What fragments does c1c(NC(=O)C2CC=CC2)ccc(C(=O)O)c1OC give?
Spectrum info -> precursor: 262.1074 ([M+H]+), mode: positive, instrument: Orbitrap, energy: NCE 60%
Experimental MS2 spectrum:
m/z 65.0384   9; 67.0540   64; 79.0415   2; 92.0493   9; 94.0649   10; 95.0489   3; 107.0364   19; 110.0599   7; 120.0443   7; 122.0600   3; 135.0315   4; 150.0550   100; 151.0391   4; 153.0421   8
